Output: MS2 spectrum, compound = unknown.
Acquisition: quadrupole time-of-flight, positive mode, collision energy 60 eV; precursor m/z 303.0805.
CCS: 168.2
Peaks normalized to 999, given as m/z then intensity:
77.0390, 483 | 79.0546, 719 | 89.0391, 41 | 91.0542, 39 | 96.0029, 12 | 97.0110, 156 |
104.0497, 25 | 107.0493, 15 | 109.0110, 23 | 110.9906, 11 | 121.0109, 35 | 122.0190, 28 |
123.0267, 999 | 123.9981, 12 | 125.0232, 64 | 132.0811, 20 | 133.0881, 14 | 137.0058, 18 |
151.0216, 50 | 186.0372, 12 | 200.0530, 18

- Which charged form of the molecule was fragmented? [M+H]+
- What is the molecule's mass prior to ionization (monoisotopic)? 302.0725
- Formula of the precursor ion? C15H15N2O3S+
- Major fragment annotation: 151.0216 C8H7OS+; 123.0267 C7H7S+; 97.0110 C5H5S+; 89.0391 C7H5+; 77.0390 C6H5+
- What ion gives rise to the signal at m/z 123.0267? C7H7S+
- Going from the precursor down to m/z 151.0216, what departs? C7H8N2O2
- Which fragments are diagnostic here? 77.0390 = phenyl
- Which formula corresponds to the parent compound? C15H14N2O3S
- Rings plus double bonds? 10
- Substructures: amide, nitro, benzene ring, thiophene
- Connectivity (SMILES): Cc1ccc(NC(=O)c2sccc2C2CC2)cc1[N+](=O)[O-]
